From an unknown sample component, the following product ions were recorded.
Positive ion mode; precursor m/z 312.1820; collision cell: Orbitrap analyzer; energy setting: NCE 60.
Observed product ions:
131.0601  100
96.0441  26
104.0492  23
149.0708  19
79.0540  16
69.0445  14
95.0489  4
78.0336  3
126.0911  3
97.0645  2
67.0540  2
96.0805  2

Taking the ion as [M+H]+, the neutral mass is 312.1820 - 1.0073 = 311.1747 Da.
My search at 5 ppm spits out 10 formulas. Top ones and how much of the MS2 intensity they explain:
C17H21N5O +0.4 ppm, 100%
C17H29NS2 +1.9 ppm, 22%
C14H22FN5O2 -3.3 ppm, 100%
C16H25NO5 +4.7 ppm, 38%
C15H26N3O2P -4.9 ppm, 100%
Candidate C17H21N5O preferred (+0.4 ppm, RDBE 10); candidates such as C14H22FN5O2 achieve the same coverage only with more heteroatom kinds.
Major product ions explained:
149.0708 C8H9N2O+, loss of C9H13N3
131.0601 C8H7N2+, loss of C9H15N3O
104.0492 C7H6N+, loss of C10H16N4O
96.0441 C5H6NO+, loss of C12H16N4
95.0489 C6H7O+, loss of C11H15N5
79.0540 C6H7+, loss of C11H15N5O
69.0445 C3H5N2+, loss of C14H17N3O
Fragmentation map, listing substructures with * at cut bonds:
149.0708 *CC(CC(*)O)Cn1cccn1
131.0601 *Cc1cc2ccccn2n1
96.0441 *NC1CC(*)CC1O
95.0489 *CC1CC(*)C(O)C1
Assigned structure OC1CC(Cn2cccn2)CC1NCc1cc2ccccn2n1; molecular formula C17H21N5O.
